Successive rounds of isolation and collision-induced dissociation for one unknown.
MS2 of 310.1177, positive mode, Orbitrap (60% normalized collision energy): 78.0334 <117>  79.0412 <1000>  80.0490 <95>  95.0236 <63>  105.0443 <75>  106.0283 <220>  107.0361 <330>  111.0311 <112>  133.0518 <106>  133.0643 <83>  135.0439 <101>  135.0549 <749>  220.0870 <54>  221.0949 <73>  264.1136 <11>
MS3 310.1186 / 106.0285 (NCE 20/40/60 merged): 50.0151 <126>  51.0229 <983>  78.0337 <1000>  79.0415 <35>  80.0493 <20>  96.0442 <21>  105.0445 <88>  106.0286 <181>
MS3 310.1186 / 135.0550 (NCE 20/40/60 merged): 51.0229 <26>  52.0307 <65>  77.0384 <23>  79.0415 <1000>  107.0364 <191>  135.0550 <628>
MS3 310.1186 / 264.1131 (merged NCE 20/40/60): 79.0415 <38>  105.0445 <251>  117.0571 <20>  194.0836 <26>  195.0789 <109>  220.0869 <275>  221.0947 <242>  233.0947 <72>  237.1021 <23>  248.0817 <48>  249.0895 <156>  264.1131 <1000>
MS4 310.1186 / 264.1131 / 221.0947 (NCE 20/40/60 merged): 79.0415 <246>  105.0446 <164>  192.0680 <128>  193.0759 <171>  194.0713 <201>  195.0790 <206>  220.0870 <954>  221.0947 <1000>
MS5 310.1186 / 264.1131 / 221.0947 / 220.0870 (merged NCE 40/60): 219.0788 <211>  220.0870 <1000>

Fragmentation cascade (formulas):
C17H16N3O3+, minus C11H12N2O2 gives C6H4NO+
C17H16N3O3+, minus C10H9NO2 gives C7H7N2O+
C17H16N3O3+, minus CH2O2 gives C16H14N3O+
ADDUCT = [M+H]+
FORMULA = C17H15N3O3
SMILES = n1oc(-c2ccc(OC)cc2)cc1CNC(=O)c1ccncc1
